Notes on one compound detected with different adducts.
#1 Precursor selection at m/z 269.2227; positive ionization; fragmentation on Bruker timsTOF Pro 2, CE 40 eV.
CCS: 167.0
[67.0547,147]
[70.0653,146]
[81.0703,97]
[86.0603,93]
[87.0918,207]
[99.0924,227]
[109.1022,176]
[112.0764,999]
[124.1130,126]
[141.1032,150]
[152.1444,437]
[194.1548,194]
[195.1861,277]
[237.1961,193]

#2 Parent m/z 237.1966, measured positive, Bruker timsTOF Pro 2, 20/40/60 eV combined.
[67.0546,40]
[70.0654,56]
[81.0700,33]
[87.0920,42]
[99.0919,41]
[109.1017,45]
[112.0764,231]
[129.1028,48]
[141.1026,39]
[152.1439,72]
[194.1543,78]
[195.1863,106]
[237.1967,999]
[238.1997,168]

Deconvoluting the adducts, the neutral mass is 268.2154 from 269.2227 as [M+H]+; 268.2155 from 237.1966 as [M+H-CH3OH]+.
Formula: C15H28N2O2
Fragments: from the [M+H-CH3OH]+ precursor, 195.1863 C12H23N2+; 194.1543 C12H20NO+; 152.1439 C10H18N+; 112.0764 C6H10NO+; 70.0654 C4H8N+
Smiles: COC1(CN2CCN(C(C)=O)CC2)CCCCCC1
